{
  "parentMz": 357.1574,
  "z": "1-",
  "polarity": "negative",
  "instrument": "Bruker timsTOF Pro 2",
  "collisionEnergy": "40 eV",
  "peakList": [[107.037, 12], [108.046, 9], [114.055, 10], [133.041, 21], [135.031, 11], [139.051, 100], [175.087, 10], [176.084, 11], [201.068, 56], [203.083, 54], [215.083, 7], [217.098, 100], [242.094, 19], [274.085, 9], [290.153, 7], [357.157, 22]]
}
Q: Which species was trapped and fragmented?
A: [M-H]-
Q: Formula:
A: C18H22N4O4
Q: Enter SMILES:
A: Cc1nc(O)ccc1C(=O)N1CCCCC1c1nnc(C2CCCO2)o1
